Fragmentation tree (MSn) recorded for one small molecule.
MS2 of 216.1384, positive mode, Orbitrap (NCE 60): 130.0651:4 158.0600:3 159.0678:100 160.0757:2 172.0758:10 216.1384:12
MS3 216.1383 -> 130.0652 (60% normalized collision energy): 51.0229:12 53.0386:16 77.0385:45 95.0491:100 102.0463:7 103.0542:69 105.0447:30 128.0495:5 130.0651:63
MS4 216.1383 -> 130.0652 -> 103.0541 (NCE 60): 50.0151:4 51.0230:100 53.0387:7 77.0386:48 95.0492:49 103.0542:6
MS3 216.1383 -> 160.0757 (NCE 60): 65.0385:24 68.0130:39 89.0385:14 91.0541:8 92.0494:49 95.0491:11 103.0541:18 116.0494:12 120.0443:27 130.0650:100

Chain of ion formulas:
C14H18NO+ -(C5H10O)-> C9H8N+ -(CHN)-> C8H7+
C14H18NO+ -(C4H8)-> C10H10NO+
Adduct: [M+H]+
Formula: C14H17NO
Name: 2-Pentyl-1H-quinolin-4-one
Smiles: CCCCCc1cc(=O)c2ccccc2[nH]1
